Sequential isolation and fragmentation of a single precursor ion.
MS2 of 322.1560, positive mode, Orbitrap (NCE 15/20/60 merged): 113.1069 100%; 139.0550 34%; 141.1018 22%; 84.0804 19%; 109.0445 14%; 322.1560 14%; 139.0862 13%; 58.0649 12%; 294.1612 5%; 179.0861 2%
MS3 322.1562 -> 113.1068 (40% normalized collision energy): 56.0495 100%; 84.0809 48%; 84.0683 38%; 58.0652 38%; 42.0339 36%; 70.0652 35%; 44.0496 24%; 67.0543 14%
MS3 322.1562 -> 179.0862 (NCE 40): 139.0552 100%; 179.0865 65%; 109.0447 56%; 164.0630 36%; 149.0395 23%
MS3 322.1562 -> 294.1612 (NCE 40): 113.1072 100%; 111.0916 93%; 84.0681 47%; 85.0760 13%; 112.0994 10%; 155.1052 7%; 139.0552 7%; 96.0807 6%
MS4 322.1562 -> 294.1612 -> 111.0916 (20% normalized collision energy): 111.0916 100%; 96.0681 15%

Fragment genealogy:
C16H21FN3O3+ -(C10H8FNO3)-> C6H13N2+
C16H21FN3O3+ -(CO)-> C15H21FN3O2+ -(C9H10FNO2)-> C6H11N2+
{"adduct": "[M+H]+", "formula": "C16H20FN3O3", "smiles": "COc1cc(F)cc(CNC(=O)N2CCN(C3CC3)C(=O)C2)c1"}
